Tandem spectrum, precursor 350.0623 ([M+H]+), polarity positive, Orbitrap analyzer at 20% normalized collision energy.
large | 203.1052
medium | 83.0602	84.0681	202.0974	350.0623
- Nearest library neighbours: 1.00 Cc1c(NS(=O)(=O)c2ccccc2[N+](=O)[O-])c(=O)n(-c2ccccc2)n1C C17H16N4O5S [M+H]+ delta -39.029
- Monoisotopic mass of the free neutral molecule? 349.0555
- Molecular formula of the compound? C15H15N3O3S2
- Which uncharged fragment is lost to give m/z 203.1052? C4H3O2S2
- Proposed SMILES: Cc1c(NS(=O)(=O)c2cccs2)c(=O)n(-c2ccccc2)n1C
